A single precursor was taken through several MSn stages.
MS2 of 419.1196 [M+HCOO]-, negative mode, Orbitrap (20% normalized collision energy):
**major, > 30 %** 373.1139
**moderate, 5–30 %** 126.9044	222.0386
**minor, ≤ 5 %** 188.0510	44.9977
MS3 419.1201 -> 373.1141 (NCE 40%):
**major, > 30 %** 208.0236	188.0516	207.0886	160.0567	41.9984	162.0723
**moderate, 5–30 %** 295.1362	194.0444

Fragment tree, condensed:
C19H20FN4O4S- -(CH2O2)-> C18H18FN4O2S-
Question: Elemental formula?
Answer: C18H19FN4O2S
Question: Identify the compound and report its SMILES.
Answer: CCc1nn(C)cc1NC(=O)Cn1c(-c2ccc(F)cc2)c(C)sc1=O
